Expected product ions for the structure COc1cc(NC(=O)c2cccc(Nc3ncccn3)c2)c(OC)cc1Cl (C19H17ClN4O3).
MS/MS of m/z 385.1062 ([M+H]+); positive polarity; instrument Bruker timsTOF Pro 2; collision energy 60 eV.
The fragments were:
| peak | M/Z | INTENSITY | Ion |
| ---: | ---: | ---: | ---: |
| 1 | 92.050 | 5 | C6H6N+ |
| 2 | 102.035 | 3 | C7H4N+ |
| 3 | 116.050 | 5 |  |
| 4 | 143.061 | 17 |  |
| 5 | 144.058 | 5 | C7H11ClN+ |
| 6 | 169.064 | 6 |  |
| 7 | 170.072 | 100 | C10H8N3+ |
